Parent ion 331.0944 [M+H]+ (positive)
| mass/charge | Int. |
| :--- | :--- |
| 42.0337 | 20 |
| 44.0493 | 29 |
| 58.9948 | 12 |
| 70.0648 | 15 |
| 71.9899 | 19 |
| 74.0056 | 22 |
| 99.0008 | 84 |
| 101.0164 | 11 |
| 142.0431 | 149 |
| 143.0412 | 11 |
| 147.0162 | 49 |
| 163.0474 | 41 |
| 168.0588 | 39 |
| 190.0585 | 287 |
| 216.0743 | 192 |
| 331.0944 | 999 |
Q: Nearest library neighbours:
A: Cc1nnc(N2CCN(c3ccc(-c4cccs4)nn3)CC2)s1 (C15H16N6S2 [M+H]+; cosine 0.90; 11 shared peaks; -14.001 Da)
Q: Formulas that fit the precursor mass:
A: C14H19O7P (+0.9 ppm), C12H13F3N6S (-1.0 ppm), C11H17F3N2O4S (+3.1 ppm); 43 CHNOPSFCl formulas within 5 ppm
Q: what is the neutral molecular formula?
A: C12H13F3N6S
Q: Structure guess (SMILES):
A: Cc1nnc(N2CCN(c3cc(C(F)(F)F)ncn3)CC2)s1
Q: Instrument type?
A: Orbitrap ID-X
Q: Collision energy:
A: NCE 15/20/45/60 merged
